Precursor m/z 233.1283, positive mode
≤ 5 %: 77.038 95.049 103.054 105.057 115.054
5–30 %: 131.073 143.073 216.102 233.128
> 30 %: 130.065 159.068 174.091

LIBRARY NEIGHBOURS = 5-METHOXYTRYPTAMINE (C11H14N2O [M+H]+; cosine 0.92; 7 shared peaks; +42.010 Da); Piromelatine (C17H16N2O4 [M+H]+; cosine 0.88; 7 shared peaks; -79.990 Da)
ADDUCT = [M+H]+
FORMULA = C13H16N2O2
DIAGNOSTIC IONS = 130.065 = indolylmethyl (quinolinium); 77.038 = phenyl
RDBE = 7
NP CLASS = Alkaloids; Tryptophan alkaloids; Simple indole alkaloids
SMILES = c1cc2[nH]cc(CCNC(C)=O)c2cc1OC
NAME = Melatonin
INSTRUMENT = Orbitrap ID-X, MSn scans merged into one pseudo-MS2
COLLISION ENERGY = NCE 15/20/40/60 merged
